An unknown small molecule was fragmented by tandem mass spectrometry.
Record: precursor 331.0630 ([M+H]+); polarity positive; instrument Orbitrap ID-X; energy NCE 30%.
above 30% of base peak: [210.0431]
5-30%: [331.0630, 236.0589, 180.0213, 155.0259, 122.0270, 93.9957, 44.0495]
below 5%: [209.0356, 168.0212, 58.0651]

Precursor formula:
C12H16ClN4O3S+
Looking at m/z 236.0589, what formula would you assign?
C11H11ClN3O+
Determine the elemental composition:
C12H15ClN4O3S
Which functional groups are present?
methoxy; sulfonamide; benzene ring; aryl chloride
Chemical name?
2-[4-(2-chloro-4-methoxyphenyl)-1H-1,2,3-triazol-1-yl]-N-methylethane-1-sulfonamide
Structure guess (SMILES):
CNS(=O)(=O)CCn1cc(-c2ccc(OC)cc2Cl)nn1
